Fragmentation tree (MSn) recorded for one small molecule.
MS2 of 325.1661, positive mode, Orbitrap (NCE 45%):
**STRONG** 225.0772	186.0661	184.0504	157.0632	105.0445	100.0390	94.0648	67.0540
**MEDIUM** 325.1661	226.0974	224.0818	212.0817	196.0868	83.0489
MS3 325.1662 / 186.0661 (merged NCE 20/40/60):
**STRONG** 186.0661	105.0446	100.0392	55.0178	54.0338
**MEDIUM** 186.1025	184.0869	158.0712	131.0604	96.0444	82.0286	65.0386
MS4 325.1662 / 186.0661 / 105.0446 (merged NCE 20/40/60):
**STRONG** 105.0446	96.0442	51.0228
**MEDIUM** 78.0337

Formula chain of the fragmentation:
C18H21N4O2+, minus C8H13NO gives C10H8N3O+
adduct: [M+H]+
formula: C18H20N4O2
smiles: O=C(c1cnc(-c2ccccn2)nc1)N(CC1CCOC1)C1CC1
